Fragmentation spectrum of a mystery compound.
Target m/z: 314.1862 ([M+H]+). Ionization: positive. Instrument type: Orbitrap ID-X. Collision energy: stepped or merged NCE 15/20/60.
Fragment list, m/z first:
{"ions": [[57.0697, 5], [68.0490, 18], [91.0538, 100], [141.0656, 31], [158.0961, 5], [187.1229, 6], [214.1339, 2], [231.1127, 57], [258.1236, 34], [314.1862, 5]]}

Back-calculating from [M+H]+, 314.1862 - 1.0073 yields a neutral mass of 313.1789 Da.
At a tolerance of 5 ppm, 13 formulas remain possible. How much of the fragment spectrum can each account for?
C18H23N3O2 -0.3 ppm, 100%
C11H23N9S -2.5 ppm, 63%
C15H24FN3O3 -4.0 ppm, 60%
C11H20FN9O +4.6 ppm, 53%
Note: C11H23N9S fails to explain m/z 187.1229, but C18H23N3O2 accounts for it as C12H15N2+.
Top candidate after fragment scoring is C18H23N3O2 at -0.3 ppm with RDBE 9.
The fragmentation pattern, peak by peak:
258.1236 C14H16N3O2+, loss of butene (C4H8)
231.1127 C13H15N2O2+, loss of C5H9N
187.1229 C12H15N2+, loss of C6H9NO2
158.0961 C11H12N+, loss of C7H12N2O2
91.0538 C7H7+, loss of C11H17N3O2; benzyl/tropylium
68.0490 C4H6N+, loss of C14H18N2O2
57.0697 C4H9+, loss of C14H15N3O2; butyl cation
For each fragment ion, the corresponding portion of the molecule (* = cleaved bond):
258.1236 *OC(=O)N1CC2CC1C(C#N)N2Cc1ccccc1
231.1127 *OC(=O)N1CC2CC1C(*)N2Cc1ccccc1
187.1229 *C1C2CC(CN2*)N1Cc1ccccc1
91.0538 *Cc1ccccc1
Identified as CC(C)(C)OC(=O)N1CC2CC1C(C#N)N2Cc1ccccc1 (molecular formula C18H23N3O2).
Note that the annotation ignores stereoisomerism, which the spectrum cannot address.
